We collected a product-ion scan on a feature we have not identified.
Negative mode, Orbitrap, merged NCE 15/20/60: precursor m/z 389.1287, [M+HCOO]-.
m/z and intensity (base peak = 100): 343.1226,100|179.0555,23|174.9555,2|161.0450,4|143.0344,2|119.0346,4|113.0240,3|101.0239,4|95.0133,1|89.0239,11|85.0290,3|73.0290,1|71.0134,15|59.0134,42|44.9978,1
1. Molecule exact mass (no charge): 344.1319
2. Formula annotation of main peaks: 343.1226 C12H23O11-; 179.0555 C6H11O6-; 89.0239 C3H5O3-; 71.0134 C3H3O2-; 59.0134 C2H3O2-
3. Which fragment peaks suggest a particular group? 113.0240 = hexuronic-acid or hexose ring fragment, 59.0134 = acetate or sugar cross-ring ion
4. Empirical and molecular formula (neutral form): C12H24O11
5. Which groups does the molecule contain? alcohol, glycoside
6. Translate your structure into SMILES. OCC(O)C(O)C(OC1OC(CO)C(O)C(O)C1O)C(O)CO
